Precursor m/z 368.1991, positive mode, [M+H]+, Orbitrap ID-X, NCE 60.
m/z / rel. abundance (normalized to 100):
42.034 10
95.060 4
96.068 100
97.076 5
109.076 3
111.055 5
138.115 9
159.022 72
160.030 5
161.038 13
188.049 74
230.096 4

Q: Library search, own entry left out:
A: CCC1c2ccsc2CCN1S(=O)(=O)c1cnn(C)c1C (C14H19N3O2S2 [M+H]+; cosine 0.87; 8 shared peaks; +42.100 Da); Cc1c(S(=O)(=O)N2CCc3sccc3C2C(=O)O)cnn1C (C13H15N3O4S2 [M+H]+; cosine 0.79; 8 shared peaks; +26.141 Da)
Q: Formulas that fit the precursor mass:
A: C11H23F6N7 (-0.2 ppm), C18H32ClF2NS (+1.7 ppm), C18H26FN3O4 (+3.0 ppm), C18H29N3O3S (-3.1 ppm), C18H26F5NO (-4.4 ppm); 23 CHNOPSFCl formulas within 5 ppm
Q: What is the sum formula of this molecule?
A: C18H29N3O3S
Q: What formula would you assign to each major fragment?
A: 188.049 C6H10N3O2S+, 159.022 C5H7N2O2S+, 96.068 C5H8N2+
Q: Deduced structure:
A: Cc1nn(C(C)C)c(C)c1S(=O)(=O)N1CC2(CCOCC2)C1C1CC1
